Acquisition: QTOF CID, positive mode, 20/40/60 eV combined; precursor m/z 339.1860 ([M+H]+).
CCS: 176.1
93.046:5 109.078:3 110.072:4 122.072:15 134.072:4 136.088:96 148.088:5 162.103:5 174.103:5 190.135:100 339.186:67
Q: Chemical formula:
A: C16H26N4O2S
Q: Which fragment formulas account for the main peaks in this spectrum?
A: 190.135 C11H16N3+, 136.088 C7H10N3+, 122.072 C6H8N3+
Q: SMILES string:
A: Cc1ccnc(N2CCCC(N(C3CCC3)S(C)(=O)=O)CC2)n1
